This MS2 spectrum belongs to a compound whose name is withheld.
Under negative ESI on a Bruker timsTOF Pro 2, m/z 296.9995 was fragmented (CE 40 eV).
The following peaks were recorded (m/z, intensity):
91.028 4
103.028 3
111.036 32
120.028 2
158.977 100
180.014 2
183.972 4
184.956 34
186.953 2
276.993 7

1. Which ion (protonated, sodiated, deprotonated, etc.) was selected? [M-H]-
2. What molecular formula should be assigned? C13H9Cl2FN2O
3. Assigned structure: O=C(Cc1ccc(Cl)c(Cl)c1)Nc1ccncc1F
